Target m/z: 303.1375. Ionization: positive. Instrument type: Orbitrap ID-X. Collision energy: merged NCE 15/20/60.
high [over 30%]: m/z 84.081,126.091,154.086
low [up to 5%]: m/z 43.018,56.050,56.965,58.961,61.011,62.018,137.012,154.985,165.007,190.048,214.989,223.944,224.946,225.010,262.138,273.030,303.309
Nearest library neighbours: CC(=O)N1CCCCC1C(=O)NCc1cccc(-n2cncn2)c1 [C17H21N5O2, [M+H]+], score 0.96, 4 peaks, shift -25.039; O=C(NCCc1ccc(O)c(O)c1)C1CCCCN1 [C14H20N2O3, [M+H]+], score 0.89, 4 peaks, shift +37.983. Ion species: [M+H]+. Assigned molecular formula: C13H22N2O4S. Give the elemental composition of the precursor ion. C13H23N2O4S+. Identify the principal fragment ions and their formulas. 154.086 C8H12NO2+, 126.091 C7H12NO+, 84.081 C5H10N+. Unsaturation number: 4. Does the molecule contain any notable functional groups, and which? amide; sulfone; piperidine. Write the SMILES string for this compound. CC(=O)N1CCCCC1C(=O)NCC1(S(C)(=O)=O)CC1.
